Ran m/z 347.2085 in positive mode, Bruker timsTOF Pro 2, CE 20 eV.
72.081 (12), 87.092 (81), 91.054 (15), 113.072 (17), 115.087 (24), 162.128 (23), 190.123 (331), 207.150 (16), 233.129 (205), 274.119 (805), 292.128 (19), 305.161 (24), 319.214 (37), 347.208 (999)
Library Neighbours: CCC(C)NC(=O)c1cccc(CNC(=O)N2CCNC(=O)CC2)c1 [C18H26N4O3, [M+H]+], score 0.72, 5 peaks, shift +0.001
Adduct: [M+H]+
Candidate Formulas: C11H26N10OS (+0.1 ppm), C18H26N4O3 (+2.1 ppm), C16H28F2N4S (+2.7 ppm), C14H30F3N2O2P (+4.4 ppm); 28 CHNOPSFCl formulas within 10 ppm
Formula: C18H26N4O3
Fragments: 319.214 C17H27N4O2+; 274.119 C14H16N3O3+; 233.129 C13H17N2O2+; 190.123 C12H16NO+; 87.092 C4H11N2+
Neutral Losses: CO (carbon monoxide) to 319.214
Smiles: CC(C)N(C)C(=O)c1ccc(CNC(=O)N2CCNC(=O)C2C)cc1
